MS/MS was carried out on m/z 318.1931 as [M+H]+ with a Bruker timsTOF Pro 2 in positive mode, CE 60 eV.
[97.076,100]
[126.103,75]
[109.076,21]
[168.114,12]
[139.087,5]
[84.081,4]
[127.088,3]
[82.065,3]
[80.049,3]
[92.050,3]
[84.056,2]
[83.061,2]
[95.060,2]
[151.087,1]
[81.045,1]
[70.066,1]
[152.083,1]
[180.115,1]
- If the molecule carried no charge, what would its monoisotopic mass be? 317.1852
- Which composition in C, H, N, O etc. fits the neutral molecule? C16H23N5O2
- What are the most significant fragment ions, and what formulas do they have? 168.114 C8H14N3O+, 139.087 C7H11N2O+, 126.103 C6H12N3+, 109.076 C6H9N2+, 97.076 C5H9N2+
- Please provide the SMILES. Cc1cc(C)n(CCC(=O)N2CCCC(c3noc(C)n3)C2)n1
